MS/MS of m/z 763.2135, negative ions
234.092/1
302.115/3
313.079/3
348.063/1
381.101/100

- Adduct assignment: [2M-H]-
- Composition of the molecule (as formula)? C19H18N4O3S
- Structure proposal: CS(=O)(=O)c1ccc2ncnc(Nc3cccc(NC(=O)C4CC4)c3)c2c1
- Compound: N-{3-[(6-methanesulfonylquinazolin-4-yl)amino]phenyl}cyclopropanecarboxamide
- Which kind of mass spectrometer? Bruker timsTOF Pro 2
- CE: 60 eV
- CCS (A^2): 267.6
